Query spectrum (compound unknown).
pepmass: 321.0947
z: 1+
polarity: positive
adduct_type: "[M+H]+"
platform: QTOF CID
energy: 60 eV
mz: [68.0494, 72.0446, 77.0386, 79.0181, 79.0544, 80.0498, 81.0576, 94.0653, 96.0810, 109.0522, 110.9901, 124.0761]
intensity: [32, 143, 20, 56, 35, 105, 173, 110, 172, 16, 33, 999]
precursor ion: C12H21N2O4S2+
formula: C12H20N2O4S2
rdbe: 4
groups: amide; sulfonamide; thioether; furan
smiles: CCCNC(=O)CSCc1ccc(S(=O)(=O)N(C)C)o1
